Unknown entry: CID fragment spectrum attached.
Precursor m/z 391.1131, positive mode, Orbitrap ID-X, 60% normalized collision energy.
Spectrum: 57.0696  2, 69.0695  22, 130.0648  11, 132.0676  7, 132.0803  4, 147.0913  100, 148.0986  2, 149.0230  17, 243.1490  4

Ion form [M+H]+; neutral M computed as 391.1131 - 1.0073 = 390.1058.
Taking C19H22N2O3S2 from the 85 candidates at 5 ppm (-3.5 ppm error, RDBE 10).
Annotated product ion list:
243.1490 C15H19N2O+, loss of C4H4O2S2
147.0913 C9H11N2+, loss of C10H12O3S2
132.0803 C9H10N+, loss of C10H13NO3S2
130.0648 C9H8N+, loss of C10H15NO3S2
69.0695 C5H9+, loss of C14H14N2O3S2
Record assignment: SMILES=O=C(Nc1ccc2c(c1)CCCN2S(=O)(=O)c1cccs1)C1CCCC1; formula=C19H22N2O3S2
